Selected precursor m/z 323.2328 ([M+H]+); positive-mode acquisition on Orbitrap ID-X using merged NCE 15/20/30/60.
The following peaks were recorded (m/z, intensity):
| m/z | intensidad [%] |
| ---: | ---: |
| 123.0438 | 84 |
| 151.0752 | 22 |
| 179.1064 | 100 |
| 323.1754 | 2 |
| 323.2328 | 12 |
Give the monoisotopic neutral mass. 322.2256
How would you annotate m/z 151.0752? C9H11O2+
The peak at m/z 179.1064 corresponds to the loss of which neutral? C7H16N2O
Formula: C18H30N2O3
Hydrogen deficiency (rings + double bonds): 5
Elucidated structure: CCOc1ccc(CNCCCN2CCOCC2)cc1OCC
